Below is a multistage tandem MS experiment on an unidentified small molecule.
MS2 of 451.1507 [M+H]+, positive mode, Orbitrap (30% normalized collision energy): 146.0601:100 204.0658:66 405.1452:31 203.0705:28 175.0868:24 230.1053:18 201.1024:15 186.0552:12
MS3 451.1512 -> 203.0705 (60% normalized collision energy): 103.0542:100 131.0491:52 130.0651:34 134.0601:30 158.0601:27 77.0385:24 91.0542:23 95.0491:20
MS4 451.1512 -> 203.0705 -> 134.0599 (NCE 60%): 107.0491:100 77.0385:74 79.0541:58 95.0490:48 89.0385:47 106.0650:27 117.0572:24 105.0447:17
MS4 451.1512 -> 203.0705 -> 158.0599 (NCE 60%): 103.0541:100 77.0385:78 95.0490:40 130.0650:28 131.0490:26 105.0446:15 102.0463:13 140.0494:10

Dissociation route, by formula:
C24H23N2O7+ -(C12H12N2O4)-> C12H11O3+
{"formula": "C24H22N2O7", "name": "5-hydroxy-N-{2-[(4-methyl-2-oxo-2H-chromen-7-yl)oxy]propanoyl}tryptophan", "smiles": "Cc1cc(=O)oc2cc(OC(C)C(=O)NC(Cc3c[nH]c4ccc(O)cc34)C(=O)O)ccc12"}
